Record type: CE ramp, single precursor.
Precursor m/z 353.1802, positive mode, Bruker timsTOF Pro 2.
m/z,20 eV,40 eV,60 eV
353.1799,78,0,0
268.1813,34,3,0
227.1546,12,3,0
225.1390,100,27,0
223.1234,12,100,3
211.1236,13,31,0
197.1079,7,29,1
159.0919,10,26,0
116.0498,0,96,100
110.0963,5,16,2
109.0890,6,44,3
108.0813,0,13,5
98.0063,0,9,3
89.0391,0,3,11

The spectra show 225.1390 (C15H17N2+) as the strongest signal at low energy, with 116.0498 (C8H6N+) taking its place at high energy.
Question: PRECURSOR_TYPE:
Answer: [M+H]+
Question: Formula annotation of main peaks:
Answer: 268.1813 C17H22N3+, 227.1546 C15H19N2+, 225.1390 C15H17N2+, 223.1234 C15H15N2+, 211.1236 C14H15N2+, 197.1079 C13H13N2+, 159.0919 C10H11N2+, 116.0498 C8H6N+
Question: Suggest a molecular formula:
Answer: C20H24N4S
Question: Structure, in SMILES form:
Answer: CN(Cc1nccs1)C1CC12CCN(Cc1cccc(C#N)c1)CC2
